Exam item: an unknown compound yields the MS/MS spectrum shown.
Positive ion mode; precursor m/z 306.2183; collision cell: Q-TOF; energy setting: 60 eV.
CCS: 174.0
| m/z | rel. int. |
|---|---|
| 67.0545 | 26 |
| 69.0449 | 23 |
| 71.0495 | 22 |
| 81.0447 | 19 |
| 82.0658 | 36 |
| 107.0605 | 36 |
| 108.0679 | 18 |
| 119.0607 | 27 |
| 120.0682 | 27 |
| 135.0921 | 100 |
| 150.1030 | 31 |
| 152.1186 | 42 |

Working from [M+H]+: M = 306.2183 - 1.0073 = 305.2110 Da.
Exam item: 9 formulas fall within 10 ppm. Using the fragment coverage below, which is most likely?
C17H27N3O2 +2.3 ppm, 100%
C10H24FN9O +7.3 ppm, 52%
C12H25F2N7 -9.6 ppm, 47%
Note: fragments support C17H27N3O2 best. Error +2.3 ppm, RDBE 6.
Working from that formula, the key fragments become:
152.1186 C8H14N3+, loss of C9H14O2
150.1030 C8H12N3+, loss of C9H16O2
135.0921 C8H11N2+, loss of C9H17NO2
107.0605 C6H7N2+, loss of C11H21NO2
82.0658 C5H8N+, loss of C12H20N2O2
Bond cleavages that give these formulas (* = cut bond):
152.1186 *N1CCC(c2ncc[nH]2)CC1
150.1030 *N1CCC(c2ncc[nH]2)CC1
135.0921 *CCC(CC*)c1ncc[nH]1
82.0658 *C1CCN(*)CC1
The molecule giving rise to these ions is CC(C)C1OCCCC1C(=O)N1CCC(c2ncc[nH]2)CC1 (C17H27N3O2).
